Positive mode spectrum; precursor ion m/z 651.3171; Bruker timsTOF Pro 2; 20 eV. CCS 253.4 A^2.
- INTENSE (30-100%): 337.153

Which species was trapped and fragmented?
[2M+Na]+
Assigned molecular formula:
C18H22N2O3
Precursor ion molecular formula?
C36H44N4NaO6+
What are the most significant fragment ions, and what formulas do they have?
337.153 C18H22N2NaO3+
